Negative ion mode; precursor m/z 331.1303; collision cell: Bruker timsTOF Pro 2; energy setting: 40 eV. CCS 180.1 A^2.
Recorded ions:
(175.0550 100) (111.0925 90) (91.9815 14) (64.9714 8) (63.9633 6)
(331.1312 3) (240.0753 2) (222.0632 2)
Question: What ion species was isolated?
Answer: [M-H]-
Question: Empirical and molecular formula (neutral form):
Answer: C15H22F2N2O2S
Question: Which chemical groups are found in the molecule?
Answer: tertiary amine; sulfonamide; benzene ring; piperidine
Question: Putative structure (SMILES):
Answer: O=S(=O)(Cc1ccccc1)NCC1CCN(CC(F)F)CC1
Question: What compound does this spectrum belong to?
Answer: N-{[1-(2,2-difluoroethyl)piperidin-4-yl]methyl}-1-phenylmethanesulfonamide
